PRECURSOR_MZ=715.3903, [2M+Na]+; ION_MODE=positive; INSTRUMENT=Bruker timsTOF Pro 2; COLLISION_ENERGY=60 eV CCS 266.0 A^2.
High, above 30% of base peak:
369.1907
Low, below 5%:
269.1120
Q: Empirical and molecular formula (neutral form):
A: C18H26N4O3
